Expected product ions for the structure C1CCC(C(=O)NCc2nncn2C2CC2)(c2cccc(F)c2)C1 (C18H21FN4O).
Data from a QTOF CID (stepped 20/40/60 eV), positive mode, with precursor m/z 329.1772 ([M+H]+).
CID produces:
mz 329.178 intens 65
mz 163.092 intens 36
mz 139.098 intens 56
mz 122.072 intens 10
mz 110.072 intens 15
mz 109.045 intens 100
mz 83.029 intens 3
mz 70.040 intens 2
mz 67.055 intens 3
CCS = 178.1
